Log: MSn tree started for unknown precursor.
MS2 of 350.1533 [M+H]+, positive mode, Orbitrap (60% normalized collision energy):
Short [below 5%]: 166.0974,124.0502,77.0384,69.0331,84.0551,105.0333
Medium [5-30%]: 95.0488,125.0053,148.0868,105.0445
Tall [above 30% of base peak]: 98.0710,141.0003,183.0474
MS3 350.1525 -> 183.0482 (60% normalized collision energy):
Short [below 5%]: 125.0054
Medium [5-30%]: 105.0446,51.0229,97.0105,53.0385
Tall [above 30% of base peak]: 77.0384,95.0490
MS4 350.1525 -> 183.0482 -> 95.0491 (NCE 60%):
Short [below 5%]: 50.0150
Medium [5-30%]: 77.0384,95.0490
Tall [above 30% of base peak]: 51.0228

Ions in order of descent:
C17H24N3O3S+ -(C8H13N3O)-> C9H11O2S+
Provide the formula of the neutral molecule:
C17H23N3O3S
Propose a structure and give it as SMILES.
Cc1cc(NC(=O)CCCS(=O)(=O)c2ccccc2)n(C(C)C)n1
